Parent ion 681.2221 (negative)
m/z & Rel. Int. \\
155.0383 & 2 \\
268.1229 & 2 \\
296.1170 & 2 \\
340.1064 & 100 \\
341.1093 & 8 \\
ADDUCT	[2M-H]-
FORMULA	C15H20ClN3O4
SMILES	CC(C)c1ncc(Cl)c(C(=O)N(CC(=O)O)C2CCOCC2)n1
INSTRUMENT	Bruker timsTOF Pro 2
COLLISION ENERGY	20 eV
CCS	253.5
